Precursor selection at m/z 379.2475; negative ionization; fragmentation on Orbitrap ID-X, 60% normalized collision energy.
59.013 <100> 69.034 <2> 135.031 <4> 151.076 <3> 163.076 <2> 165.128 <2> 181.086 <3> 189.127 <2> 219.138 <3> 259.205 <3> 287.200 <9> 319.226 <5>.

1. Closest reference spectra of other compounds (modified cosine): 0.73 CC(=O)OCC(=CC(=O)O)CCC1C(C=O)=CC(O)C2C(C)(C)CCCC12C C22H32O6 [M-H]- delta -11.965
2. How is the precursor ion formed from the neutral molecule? [M-H]-
3. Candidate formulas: C16H37N4O4P (-1.2 ppm), C16H34F2N6S (+3.7 ppm), C22H36O5 (-3.9 ppm); 13 CHNOPSFCl formulas within 5 ppm
4. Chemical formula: C22H36O5
5. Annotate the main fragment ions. 319.226 C20H31O3-; 287.200 C19H27O2-; 259.205 C18H27O-; 181.086 C10H13O3-; 59.013 C2H3O2-
6. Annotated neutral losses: C2H4O2 (acetic acid) to 319.226
7. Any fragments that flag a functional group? 59.013 = acetate or sugar cross-ring ion
8. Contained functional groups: carboxylic acid; ester; alcohol
9. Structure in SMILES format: CC(=O)OC1C(O)C(C)=C(CCC(C)CC(=O)O)C2(C)CCCC(C)(C)C12
